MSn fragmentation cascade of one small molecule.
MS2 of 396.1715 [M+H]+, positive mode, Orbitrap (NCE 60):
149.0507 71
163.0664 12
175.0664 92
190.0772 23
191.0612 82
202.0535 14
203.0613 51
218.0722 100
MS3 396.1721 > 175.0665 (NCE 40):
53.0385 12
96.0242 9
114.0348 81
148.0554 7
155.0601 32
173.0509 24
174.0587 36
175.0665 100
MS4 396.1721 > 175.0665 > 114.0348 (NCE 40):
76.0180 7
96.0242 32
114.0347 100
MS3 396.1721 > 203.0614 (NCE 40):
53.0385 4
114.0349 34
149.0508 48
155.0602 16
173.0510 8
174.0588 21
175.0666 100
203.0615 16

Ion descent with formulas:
C22H23FN3O3+ -(C12H15NO3)-> C10H8FN2+ -(C2H4FN)-> C8H4N+
C22H23FN3O3+ -(C11H15NO2)-> C11H8FN2O+
Question: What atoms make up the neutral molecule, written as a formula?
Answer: C22H22FN3O3
Question: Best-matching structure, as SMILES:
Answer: CC(C)c1ccc(OCC(=O)N2CCc3nc4ccc(F)cn4c(=O)c3C2)cc1
